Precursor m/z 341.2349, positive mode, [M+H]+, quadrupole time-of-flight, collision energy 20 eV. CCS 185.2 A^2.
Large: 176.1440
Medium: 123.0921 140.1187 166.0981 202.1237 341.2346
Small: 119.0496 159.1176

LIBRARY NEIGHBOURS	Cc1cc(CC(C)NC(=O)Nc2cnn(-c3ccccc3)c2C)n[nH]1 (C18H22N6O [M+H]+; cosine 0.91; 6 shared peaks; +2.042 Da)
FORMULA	C20H28N4O
PRECURSOR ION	C20H29N4O+
FRAGMENTS	202.1237 C13H16NO+, 176.1440 C12H18N+, 166.0981 C8H12N3O+, 140.1187 C7H14N3+, 123.0921 C7H11N2+
GROUPS	urea; benzene ring; piperidine; pyrazole
SMILES	Cc1ccc(C2CCCCN2C(=O)NC(C)Cc2cc(C)[nH]n2)cc1
